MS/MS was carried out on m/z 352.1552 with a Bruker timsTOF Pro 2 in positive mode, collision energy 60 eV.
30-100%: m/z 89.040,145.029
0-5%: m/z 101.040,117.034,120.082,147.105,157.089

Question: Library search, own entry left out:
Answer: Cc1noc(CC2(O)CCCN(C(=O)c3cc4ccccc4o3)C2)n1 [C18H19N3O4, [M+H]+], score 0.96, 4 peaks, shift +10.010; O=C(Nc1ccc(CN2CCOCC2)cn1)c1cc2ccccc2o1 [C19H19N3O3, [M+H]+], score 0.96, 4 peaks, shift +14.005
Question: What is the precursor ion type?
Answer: [M+H]+
Question: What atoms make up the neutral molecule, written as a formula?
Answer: C21H21NO4
Question: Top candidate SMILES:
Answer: Cc1cccc(C(C)C)c1NC(=O)COC(=O)c1cc2ccccc2o1
